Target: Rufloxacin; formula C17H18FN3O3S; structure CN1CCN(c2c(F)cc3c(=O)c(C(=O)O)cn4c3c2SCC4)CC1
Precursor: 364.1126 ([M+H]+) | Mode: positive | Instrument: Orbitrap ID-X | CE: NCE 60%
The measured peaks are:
235.034 ... 100 = C11H8FN2OS+ | 263.065 ... 78 = C13H12FN2OS+ | 58.065 ... 74 = C3H8N+ | 215.028 ... 22 = C11H7N2OS+ | 194.007 ... 22 = C9H5FNOS+ | 207.039 ... 22 = C10H8FN2S+ | 70.065 ... 20 = C4H8N+ | 202.054 ... 14 | 221.019 ... 14 = C10H6FN2OS+ | 187.033 ... 11 | 249.050 ... 9 = C12H10FN2OS+ | 42.034 ... 8 = C2H4N+
